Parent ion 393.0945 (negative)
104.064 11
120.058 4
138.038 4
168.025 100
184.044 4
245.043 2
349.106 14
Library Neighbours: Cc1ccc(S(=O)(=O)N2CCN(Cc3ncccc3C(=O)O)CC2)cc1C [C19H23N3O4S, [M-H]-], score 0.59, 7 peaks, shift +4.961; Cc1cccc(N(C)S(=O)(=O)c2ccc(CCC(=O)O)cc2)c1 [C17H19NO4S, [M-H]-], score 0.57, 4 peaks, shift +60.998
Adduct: [M-H]-
Candidate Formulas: C18H22N2O4S2 (-0.8 ppm), C18H16F6O3 (+3.6 ppm), C14H19F5O7 (-8.4 ppm); 185 CHNOPSFCl formulas within 10 ppm
Formula: C18H22N2O4S2
Precursor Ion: C18H21N2O4S2-
Rdbe: 9
Smiles: Cc1ccc(S(=O)(=O)N2CCN(Cc3csc(C(=O)O)c3)CC2)cc1C
Instrument: Bruker timsTOF Pro 2
Collision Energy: 40 eV
Ccs: 182.4
